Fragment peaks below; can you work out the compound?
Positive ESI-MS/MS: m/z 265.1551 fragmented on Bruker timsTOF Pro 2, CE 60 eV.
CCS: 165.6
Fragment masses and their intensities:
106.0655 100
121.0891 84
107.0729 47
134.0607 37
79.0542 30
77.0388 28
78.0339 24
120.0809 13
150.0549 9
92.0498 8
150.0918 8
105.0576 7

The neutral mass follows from [M+H]+ as 265.1551 - 1.0073 = 264.1478 Da.
12 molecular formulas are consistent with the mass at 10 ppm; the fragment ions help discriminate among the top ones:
C14H20N2O3 +1.6 ppm, 100%
C12H22F2N2S +2.5 ppm, 41%
C8H21N6O2P +5.5 ppm, 47%
C7H17FN8O2 +7.5 ppm, 60%
C12H17FN6 -7.8 ppm, 88%
C12H17FN6 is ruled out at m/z 134.0607, a fragment that C14H20N2O3 explains as C8H8NO+.
Best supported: C14H20N2O3, mass error +1.6 ppm, RDBE 6.
Going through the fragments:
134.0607 C8H8NO+, loss of C6H13NO2
121.0891 C8H11N+, loss of C6H10NO3
107.0729 C7H9N+, loss of C7H12NO3
106.0655 C7H8N+, loss of C7H13NO3
78.0339 C5H4N+, loss of C9H17NO3
Compound: CC(C)c1ccc(C(=O)N2CC(O)CC2CO)cn1; Formula: C14H20N2O3
